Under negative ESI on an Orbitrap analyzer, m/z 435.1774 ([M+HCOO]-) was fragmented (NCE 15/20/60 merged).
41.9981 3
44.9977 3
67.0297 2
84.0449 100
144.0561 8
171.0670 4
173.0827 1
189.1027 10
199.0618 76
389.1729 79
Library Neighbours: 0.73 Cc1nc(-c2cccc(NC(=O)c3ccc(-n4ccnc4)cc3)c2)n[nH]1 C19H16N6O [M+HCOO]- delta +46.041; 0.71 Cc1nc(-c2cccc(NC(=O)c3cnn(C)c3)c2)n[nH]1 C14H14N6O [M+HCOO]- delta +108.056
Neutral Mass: 390.1804
Formula: C21H22N6O2
Fragments: 389.1729 C21H21N6O2-, 199.0618 C10H7N4O-, 189.1027 C11H13N2O-, 144.0561 C8H6N3-, 84.0449 C4H6NO-
Neutral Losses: CH2O2 (formic acid from the adduct) to 389.1729
Diagnostic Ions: 41.9981 = cyanate
Smiles: O=C(NCc1ccc(-n2ccnc2)nc1)Nc1ccc(CN2CCCC2=O)cc1
